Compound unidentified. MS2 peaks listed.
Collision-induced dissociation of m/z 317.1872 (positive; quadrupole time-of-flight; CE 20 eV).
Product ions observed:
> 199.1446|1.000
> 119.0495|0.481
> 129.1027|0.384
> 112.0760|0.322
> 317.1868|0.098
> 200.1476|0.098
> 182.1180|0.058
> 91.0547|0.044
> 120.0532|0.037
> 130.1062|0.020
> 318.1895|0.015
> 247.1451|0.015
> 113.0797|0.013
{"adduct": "[M+H]+", "formula": "C18H24N2O3", "smiles": "CC(C)C(=O)N1CCC(C(=O)NC2COc3ccccc32)CC1", "name": "N-(2,3-dihydro-1-benzofuran-3-yl)-1-(2-methylpropanoyl)piperidine-4-carboxamide"}
